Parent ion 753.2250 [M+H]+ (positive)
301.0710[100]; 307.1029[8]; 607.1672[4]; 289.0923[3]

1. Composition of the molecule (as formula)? C34H40O19
2. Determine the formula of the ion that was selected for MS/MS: C34H41O19+
3. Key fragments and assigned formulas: 607.1672 C28H31O15+, 307.1029 C12H19O9+, 301.0710 C16H13O6+, 289.0923 C12H17O8+
4. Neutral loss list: C6H10O4 (an anhydro-deoxyhexose) to 607.1672
5. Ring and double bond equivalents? 15
6. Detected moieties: carboxylic acid, ester, phenol, alcohol, methoxy, glycoside, benzene ring
7. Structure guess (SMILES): COc1cc(O)c2c(=O)c(OC3OC(COC(=O)CC(C)(O)CC(=O)O)C(OC4OC(C)C(O)C(O)C4O)C(O)C3O)c(-c3ccc(O)cc3)oc2c1
8. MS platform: Orbitrap ID-X
9. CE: NCE 15
